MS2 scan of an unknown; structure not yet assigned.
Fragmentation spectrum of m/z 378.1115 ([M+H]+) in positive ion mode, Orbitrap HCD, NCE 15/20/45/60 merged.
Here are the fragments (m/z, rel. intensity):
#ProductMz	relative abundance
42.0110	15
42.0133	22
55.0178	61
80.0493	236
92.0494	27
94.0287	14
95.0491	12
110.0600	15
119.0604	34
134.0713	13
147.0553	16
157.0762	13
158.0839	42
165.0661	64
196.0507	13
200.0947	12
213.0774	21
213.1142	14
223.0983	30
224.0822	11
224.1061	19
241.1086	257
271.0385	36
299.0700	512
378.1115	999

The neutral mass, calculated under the [M+H]+ assumption, is 378.1115 - 1.0073 = 377.1042 Da.
60 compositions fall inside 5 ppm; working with C20H16ClN5O (-0.3 ppm; RDBE 15).
Observed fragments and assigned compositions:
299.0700 C15H12ClN4O+, loss of C5H5N
271.0385 C13H8ClN4O+, loss of C7H9N
241.1086 C13H13N4O+, loss of C7H4ClN
80.0493 C5H6N+, loss of C15H11ClN4O
55.0178 C3H3O+, loss of C17H14ClN5
Verdict: O=C1CCCC2=C1C(c1ccccc1Cl)N1NC(c3ccncc3)=NC1=N2 (formula C20H16ClN5O).
